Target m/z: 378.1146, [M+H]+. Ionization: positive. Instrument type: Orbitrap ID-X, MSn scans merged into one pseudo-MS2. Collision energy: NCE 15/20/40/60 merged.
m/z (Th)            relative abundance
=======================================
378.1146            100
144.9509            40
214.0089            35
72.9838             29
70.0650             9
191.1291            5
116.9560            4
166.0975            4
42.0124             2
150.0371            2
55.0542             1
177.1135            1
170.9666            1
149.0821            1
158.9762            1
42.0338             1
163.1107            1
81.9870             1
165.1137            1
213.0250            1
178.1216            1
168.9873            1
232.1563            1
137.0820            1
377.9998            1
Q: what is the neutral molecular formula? C17H20ClN5OS. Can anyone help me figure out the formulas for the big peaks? 214.0089 C9H9ClNOS+, 191.1291 C10H15N4+, 144.9509 C5H2ClOS+, 116.9560 C4H2ClS+, 70.0650 C4H8N+. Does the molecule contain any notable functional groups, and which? amide, piperazine, thiophene, aryl chloride. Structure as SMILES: CCC1CN2C=NC(N3CCN(C(=O)c4ccc(Cl)s4)CC3)=CC2=N1. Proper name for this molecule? 1-(5-CHLOROTHIOPHENE-2-CARBONYL)-4-{2-ETHYL-2H,3H-IMIDAZO[1,2-C]PYRIMIDIN-7-YL}PIPERAZINE.
